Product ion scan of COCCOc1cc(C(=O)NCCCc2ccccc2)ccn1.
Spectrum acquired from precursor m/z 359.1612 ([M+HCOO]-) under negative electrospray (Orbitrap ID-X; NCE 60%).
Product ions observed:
94.0291,7.8% / 93.0213,6.7% / 44.9976,100.0%
